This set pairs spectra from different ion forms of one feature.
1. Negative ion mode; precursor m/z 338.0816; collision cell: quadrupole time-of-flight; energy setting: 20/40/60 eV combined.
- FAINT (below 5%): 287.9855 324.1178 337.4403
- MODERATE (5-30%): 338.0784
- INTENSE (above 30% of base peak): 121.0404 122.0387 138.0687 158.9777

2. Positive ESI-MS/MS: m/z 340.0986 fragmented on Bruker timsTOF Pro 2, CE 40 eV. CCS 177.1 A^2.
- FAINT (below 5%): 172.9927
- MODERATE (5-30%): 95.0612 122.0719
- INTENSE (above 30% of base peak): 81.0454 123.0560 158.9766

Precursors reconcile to 339.0889 from 338.0816 as [M-H]-; 339.0913 from 340.0986 as [M+H]+.
- Molecular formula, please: C16H19Cl2N3O
- Dominant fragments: from the [M-H]- precursor, 158.9777 C7H5Cl2-; 121.0404 C6H5N2O-
- SMILES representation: CC(C)(Cc1ccc(Cl)cc1Cl)NC(=O)CCc1c[nH]cn1
- Best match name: N-[1-(2,4-dichlorophenyl)-2-methylpropan-2-yl]-3-(1H-imidazol-4-yl)propanamide
